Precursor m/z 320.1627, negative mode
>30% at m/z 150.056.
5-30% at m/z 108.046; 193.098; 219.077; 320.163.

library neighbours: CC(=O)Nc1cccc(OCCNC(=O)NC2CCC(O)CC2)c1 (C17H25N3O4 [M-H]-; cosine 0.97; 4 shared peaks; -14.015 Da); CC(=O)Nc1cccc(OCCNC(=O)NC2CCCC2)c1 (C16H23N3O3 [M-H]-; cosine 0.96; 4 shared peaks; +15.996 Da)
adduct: [M-H]-
candidate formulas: C17H19N7 (-0.7 ppm), C16H23N3O4 (+3.5 ppm), C14H25F2N3OS (+4.2 ppm), C11H21F2N7O2 (-7.8 ppm); 28 CHNOPSFCl formulas within 10 ppm
formula: C16H23N3O4
smiles: CC(=O)Nc1cccc(OCCNC(=O)NC2CCOCC2)c1
name: N-[3-(2-{[(oxan-4-yl)carbamoyl]amino}ethoxy)phenyl]acetamide
instrument: Bruker timsTOF Pro 2
collision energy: 20 eV
ccs: 175.4
